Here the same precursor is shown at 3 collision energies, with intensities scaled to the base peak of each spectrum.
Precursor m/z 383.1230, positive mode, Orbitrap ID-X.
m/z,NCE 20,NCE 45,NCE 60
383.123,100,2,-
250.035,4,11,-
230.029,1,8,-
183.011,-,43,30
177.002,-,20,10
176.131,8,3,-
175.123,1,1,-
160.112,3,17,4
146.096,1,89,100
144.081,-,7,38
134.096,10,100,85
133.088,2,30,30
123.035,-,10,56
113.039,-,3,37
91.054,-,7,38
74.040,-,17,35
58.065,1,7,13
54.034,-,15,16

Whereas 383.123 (C18H21F2N2O3S+) is the most intense fragment under gentle conditions, 146.096 (C10H12N+) prevails under harsh ones.
- Ionization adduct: [M+H]+
- What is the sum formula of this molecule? C18H20F2N2O3S
- Identify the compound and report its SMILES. c1ccc(C2CN(C)CCN2S(=O)(=O)c2ccccc2OC(F)F)cc1
